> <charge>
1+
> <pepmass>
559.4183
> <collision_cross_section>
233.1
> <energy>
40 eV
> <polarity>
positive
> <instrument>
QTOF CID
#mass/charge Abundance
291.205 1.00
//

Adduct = [2M+Na]+
Neutral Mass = 268.2151
Formula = C15H28N2O2
Fragments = 291.205 C15H28N2NaO2+
